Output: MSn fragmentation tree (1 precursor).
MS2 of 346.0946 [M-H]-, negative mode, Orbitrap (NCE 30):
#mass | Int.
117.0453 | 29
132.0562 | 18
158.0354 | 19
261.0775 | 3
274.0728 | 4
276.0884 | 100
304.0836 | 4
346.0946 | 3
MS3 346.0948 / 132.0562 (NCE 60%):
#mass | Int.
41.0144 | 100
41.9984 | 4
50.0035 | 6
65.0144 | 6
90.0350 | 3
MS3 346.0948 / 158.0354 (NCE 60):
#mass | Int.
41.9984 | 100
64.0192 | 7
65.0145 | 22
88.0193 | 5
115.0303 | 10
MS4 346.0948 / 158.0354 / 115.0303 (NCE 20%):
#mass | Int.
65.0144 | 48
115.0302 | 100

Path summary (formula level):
C18H12N5O3-, minus C11H6N2O3 gives C7H6N3-
C18H12N5O3-, minus C10H8N2O2 gives C8H4N3O-, minus CHNO gives C7H3N2-
FORMULA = C18H13N5O3
SMILES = Cc1nc(-c2cccc(NC(=O)c3ccc(-c4ncon4)cc3)c2)no1
